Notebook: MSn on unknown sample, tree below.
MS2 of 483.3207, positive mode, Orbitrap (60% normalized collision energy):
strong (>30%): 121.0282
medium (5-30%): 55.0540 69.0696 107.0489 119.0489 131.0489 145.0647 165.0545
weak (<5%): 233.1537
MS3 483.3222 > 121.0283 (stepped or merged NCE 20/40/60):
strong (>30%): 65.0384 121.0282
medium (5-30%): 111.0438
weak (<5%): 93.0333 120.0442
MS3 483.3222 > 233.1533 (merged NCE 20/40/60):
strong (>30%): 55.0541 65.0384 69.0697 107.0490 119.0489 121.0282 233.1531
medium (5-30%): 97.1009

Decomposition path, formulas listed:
C29H43N2O4+ -(C22H38N2O2)-> C7H5O2+
C29H43N2O4+ -(C14H22N2O2)-> C15H21O2+
Question: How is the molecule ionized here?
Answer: [M]+
Question: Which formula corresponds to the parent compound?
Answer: C29H43N2O4+
Question: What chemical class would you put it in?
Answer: Benzene and substituted derivatives / Anilides
Question: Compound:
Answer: Otilonium
Question: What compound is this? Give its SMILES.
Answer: CCCCCCCCOc1ccccc1C(=O)Nc1ccc(C(=O)OCC[N+](C)(CC)CC)cc1
